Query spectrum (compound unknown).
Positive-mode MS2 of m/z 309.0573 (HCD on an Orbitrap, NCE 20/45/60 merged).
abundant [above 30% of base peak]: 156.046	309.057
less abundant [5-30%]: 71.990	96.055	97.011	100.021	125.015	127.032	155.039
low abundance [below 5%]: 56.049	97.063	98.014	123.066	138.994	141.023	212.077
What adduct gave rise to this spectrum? [M+H]+. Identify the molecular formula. C13H13ClN4OS. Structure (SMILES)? O=C(CSC1=NNC2=NCCCN21)c1ccc(Cl)cc1.
